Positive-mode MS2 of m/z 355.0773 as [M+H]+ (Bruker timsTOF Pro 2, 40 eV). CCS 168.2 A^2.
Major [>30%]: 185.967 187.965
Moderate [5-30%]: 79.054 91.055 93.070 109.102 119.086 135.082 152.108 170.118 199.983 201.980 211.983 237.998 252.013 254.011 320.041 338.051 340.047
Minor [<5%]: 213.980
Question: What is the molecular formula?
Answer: C14H19BrN4O2
Question: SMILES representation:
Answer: NC(=O)C1CCOC1C1CCN(c2ncc(Br)cn2)CC1
Question: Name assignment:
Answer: (2R,3S)-2-[1-(5-bromopyrimidin-2-yl)piperidin-4-yl]oxolane-3-carboxamide
